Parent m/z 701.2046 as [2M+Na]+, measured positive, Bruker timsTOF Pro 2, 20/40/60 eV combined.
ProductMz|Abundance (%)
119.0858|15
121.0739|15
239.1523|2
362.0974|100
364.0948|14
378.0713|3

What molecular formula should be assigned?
C15H21N3O2S2
Top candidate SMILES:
Cc1cccc(C)c1CS(=O)(=O)c1nnc(NCC(C)C)s1
